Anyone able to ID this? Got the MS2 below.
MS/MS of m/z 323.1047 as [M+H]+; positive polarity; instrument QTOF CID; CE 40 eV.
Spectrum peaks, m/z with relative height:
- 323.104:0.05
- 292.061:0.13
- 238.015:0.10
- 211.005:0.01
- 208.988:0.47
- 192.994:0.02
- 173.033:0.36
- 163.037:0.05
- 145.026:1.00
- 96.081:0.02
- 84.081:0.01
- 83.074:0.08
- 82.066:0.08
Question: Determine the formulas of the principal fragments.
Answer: 292.061 C12H13F3NO2S+; 238.015 C8H7F3NO2S+; 208.988 C7H4F3O2S+; 145.026 C7H4F3+; 82.066 C5H8N+
Question: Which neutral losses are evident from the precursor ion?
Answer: CH5N (methylamine) to 292.061
Question: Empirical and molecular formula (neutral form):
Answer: C13H17F3N2O2S
Question: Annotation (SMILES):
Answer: CNCC1CCN(S(=O)(=O)c2cccc(C(F)(F)F)c2)C1
